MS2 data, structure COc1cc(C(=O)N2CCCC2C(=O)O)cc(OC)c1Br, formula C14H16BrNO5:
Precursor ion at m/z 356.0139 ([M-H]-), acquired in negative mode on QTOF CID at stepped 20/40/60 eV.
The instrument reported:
78.9196 999
187.0642 61
202.0871 58
203.0555 27
204.0663 34
232.0981 266
356.0137 682
CCS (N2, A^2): 173.5
